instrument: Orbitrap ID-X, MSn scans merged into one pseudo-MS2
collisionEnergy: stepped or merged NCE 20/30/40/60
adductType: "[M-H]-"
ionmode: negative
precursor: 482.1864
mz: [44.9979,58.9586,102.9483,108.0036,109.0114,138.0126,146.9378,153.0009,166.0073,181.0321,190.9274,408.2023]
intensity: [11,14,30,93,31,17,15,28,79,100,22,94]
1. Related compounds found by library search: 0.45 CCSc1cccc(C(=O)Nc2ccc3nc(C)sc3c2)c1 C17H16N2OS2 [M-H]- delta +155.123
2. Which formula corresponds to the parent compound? C24H29N5O4S
3. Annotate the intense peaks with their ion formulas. 166.0073 C6H4N3OS-; 138.0126 C5H4N3S-; 44.9979 CHO2-
4. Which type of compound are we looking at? Benzenoids > Benzene and substituted derivatives > Benzoic acids and derivatives
5. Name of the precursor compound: ETHYL 4-[2-({6-[4-(CYCLOPROPYLCARBAMOYL)PIPERIDIN-1-YL]PYRIMIDIN-4-YL}SULFANYL)ACETAMIDO]BENZOATE
6. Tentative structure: C(=O)(NC1CC1)C1CCN(c2cc(SCC(=O)Nc3ccc(C(=O)OCC)cc3)ncn2)CC1
